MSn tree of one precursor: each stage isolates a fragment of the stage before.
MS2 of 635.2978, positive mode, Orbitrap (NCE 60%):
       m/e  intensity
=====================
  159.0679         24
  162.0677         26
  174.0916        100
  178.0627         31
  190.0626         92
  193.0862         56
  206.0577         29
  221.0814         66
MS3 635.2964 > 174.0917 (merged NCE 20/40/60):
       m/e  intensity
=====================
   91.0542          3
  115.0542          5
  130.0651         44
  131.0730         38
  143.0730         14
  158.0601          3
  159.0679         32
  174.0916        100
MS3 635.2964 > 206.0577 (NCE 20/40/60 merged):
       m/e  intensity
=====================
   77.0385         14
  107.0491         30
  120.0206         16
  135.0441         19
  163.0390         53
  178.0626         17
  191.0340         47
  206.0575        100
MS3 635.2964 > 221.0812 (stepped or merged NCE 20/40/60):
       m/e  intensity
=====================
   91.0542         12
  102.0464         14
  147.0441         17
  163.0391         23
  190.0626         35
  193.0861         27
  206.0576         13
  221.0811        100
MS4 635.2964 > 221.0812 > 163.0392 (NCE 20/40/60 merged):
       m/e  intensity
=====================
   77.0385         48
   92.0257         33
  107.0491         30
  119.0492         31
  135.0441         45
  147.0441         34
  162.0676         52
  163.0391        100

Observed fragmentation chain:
C35H43N2O9+ -(C24H31NO8)-> C11H12NO+
C35H43N2O9+ -(C24H33N2O5)-> C11H10O4+
C35H43N2O9+ -(C23H30N2O5)-> C12H13O4+ -(C3H6O)-> C9H7O3+
adduct: [M+H]+
formula: C35H42N2O9
class: Alkaloids and derivatives / Yohimbine alkaloids
smiles: COC(=O)C1C2CC3c4[nH]c5cc(OC)ccc5c4CCN3CC2CC(OC(=O)C=Cc2cc(OC)c(OC)c(OC)c2)C1OC
name: rescinnamine
reported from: Rauvolfia serpentina, Vinca major, among others
